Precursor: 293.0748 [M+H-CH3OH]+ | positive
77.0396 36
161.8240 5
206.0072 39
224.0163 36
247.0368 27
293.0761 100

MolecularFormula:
C15H17FN2O3S
Annotate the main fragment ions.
206.0072 C10H5FNOS+
What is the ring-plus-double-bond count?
8
Inferred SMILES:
COCCC(CO)NC(=O)c1csc(-c2ccccc2F)n1
Record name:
2-(2-fluorophenyl)-N-(1-hydroxy-4-methoxybutan-2-yl)-1,3-thiazole-4-carboxamide
Which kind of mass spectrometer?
Bruker timsTOF Pro 2
Energy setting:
20/40/60 eV combined
CCS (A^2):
163.8
